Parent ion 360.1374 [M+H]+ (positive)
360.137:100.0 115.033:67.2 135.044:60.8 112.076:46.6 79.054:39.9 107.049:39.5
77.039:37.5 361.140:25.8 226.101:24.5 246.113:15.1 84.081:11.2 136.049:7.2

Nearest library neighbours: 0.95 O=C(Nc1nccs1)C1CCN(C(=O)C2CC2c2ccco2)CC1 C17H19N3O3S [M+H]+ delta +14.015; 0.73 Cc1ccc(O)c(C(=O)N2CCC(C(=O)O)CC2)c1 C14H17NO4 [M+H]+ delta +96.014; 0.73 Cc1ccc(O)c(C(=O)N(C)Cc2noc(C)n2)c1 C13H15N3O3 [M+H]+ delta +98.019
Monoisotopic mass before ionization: 359.1304
Candidate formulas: C18H21N3O3S (-0.7 ppm), C20H22ClNO3 (+3.6 ppm), C11H18FN9O2S (+3.6 ppm), C12H23F2N3O5S (-7.0 ppm), C19H19F2N3S (+9.3 ppm); 80 CHNOPSFCl formulas within 10 ppm
From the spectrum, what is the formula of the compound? C18H21N3O3S
For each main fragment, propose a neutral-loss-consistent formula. 135.044 C8H7O2+; 115.033 C4H7N2S+; 112.076 C6H10NO+; 107.049 C7H7O+; 79.054 C6H7+
Report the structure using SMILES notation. Cc1csc(NC(=O)C2CCN(C(=O)C3CC3c3ccco3)CC2)n1
Instrument: Bruker timsTOF Pro 2
Which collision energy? 20/40/60 eV combined
CCS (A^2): 177.8
